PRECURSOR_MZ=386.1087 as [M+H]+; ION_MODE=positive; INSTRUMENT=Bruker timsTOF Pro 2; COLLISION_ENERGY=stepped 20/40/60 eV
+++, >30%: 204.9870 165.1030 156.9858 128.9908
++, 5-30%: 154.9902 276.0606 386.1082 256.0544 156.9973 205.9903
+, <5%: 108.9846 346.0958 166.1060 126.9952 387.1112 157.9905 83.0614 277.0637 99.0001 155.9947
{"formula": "C17H18ClF2N3O3", "groups": "amide; benzene ring; aryl chloride", "smiles": "CC(C)C(NC(=O)c1cc(Cl)ccc1OC(F)F)c1nc(C2CC2)no1"}
